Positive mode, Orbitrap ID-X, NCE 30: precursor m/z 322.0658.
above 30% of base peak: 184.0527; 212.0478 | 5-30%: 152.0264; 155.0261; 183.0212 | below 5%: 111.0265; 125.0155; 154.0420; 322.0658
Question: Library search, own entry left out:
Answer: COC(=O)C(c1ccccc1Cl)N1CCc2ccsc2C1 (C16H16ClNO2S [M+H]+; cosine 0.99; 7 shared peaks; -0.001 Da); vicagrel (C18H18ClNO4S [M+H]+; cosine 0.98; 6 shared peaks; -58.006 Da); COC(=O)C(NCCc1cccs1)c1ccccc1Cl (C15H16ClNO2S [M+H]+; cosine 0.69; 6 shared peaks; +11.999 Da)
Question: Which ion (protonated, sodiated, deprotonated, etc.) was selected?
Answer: [M+H]+
Question: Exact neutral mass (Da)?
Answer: 321.0590
Question: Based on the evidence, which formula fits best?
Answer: C16H16ClNO2S
Question: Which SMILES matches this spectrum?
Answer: COC(=O)C(c1ccccc1Cl)N1CCc2sccc2C1
Question: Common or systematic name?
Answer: clopidogrel
